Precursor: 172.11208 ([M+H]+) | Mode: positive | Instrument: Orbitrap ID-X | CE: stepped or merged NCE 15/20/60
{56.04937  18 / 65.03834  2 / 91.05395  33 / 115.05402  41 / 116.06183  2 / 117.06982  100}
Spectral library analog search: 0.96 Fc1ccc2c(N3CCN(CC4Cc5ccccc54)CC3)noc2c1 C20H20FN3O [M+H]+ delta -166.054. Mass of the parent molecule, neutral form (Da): 171.1048. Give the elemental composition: C12H13N. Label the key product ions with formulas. 117.06982 C9H9+, 115.05402 C9H7+, 91.05395 C7H7+. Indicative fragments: 91.05395 = benzyl/tropylium. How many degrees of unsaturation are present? 7. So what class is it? Benzenoids > Indanes. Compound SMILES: C#CCNC1CCc2ccccc21. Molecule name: rasagiline.
